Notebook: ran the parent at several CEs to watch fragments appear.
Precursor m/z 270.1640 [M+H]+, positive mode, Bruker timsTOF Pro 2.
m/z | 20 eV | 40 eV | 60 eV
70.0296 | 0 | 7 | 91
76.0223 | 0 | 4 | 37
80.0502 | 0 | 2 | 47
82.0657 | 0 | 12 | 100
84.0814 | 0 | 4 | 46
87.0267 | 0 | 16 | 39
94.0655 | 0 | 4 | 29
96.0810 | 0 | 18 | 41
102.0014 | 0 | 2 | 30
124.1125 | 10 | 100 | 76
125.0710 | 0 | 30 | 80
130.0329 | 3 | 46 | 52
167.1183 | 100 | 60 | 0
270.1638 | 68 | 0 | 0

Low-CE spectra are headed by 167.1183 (C9H15N2O+); high-CE spectra are headed by 82.0657 (C5H8N+).
Question: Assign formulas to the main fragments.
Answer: 167.1183 C9H15N2O+; 130.0329 C5H8NOS+; 125.0710 C6H9N2O+; 124.1125 C8H14N+; 102.0014 C3H4NOS+; 96.0810 C6H10N+; 94.0655 C6H8N+; 87.0267 C4H7S+
Question: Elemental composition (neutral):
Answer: C13H23N3OS
Question: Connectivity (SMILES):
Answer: C=CCN1CCC(NC(=O)N2CCSCC2)CC1
